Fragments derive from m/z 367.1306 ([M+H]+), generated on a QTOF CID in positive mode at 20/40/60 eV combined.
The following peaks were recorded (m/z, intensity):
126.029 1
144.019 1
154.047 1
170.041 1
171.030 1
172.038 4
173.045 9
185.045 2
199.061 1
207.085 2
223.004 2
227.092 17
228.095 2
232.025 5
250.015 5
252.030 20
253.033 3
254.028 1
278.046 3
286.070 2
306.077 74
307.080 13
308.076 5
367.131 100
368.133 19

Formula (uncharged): C15H21F3N2O3S
Identify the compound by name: 2-({1-[4-methanesulfonyl-2-(trifluoromethyl)phenyl]piperidin-4-yl}amino)ethan-1-ol
Proposed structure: CS(=O)(=O)c1ccc(N2CCC(NCCO)CC2)c(C(F)(F)F)c1
